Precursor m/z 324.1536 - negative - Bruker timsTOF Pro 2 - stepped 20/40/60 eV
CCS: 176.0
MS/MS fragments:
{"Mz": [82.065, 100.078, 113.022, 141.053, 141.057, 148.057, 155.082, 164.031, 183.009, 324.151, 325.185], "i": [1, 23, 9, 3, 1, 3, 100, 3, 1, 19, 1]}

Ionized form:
[M-H]-
Suggest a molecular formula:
C16H21F2N3O2
Compound:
3-[(5,8-difluoro-1,2,3,4-tetrahydroisoquinoline-2-carbonyl)amino]-N-propylpropanamide
Any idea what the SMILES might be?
CCCNC(=O)CCNC(=O)N1CCc2c(F)ccc(F)c2C1
